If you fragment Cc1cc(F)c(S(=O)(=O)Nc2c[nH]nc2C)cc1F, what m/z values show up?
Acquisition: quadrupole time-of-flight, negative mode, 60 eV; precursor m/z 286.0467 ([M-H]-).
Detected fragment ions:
<peaks>
• (86.0168, 2)
• (87.0244, 14) [C7H3-]
• (107.0302, 100) [C7H4F-]
• (127.0361, 20) [C7H5F2-]
</peaks>
Collision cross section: 159.2
